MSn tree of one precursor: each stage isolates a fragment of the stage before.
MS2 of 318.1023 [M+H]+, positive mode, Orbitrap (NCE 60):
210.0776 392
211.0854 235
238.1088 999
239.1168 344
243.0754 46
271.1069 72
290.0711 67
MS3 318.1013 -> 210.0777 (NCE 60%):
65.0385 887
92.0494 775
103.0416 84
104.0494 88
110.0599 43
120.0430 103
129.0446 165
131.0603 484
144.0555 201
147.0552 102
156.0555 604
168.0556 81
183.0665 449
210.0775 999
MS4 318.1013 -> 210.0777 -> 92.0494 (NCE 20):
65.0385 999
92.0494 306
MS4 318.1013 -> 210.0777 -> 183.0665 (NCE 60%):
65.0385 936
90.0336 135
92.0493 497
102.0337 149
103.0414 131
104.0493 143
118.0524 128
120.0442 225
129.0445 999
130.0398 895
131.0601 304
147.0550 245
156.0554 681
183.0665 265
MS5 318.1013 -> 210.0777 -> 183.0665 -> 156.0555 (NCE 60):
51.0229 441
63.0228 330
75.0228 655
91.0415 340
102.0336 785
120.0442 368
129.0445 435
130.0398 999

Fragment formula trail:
C14H16N5O2S+ -(C3H8O2S)-> C11H8N5+ -(C5H2N4)-> C6H6N+
C14H16N5O2S+ -(C3H8O2S)-> C11H8N5+ -(CHN)-> C10H7N4+ -(CHN)-> C9H6N3+
{"formula": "C14H15N5O2S", "smiles": "n1cnc2c(ncn2CC)c1Nc1ccc(S(C)(=O)=O)cc1"}
